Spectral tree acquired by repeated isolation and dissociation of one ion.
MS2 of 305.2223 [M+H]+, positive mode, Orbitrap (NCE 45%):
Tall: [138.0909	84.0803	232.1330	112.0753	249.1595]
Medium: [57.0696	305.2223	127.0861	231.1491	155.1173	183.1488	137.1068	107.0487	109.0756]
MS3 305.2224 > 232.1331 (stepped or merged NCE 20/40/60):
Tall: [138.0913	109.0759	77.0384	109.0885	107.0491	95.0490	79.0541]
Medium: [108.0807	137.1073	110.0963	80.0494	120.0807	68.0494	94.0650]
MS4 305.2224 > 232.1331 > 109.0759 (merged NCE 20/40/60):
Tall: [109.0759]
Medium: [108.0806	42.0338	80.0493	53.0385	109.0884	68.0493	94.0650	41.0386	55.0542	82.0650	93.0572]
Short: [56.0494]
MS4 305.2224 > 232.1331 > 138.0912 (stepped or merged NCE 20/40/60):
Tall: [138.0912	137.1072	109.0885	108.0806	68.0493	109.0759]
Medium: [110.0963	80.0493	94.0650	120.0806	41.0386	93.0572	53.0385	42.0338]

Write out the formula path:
C18H29N2O2+ -(C4H11N)-> C14H18NO2+ -(C6H6O)-> C8H12NO+
What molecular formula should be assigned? C18H28N2O2. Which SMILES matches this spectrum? CC(C)(C)NC(=O)C1CCN(CCCOc2ccccc2)C1.
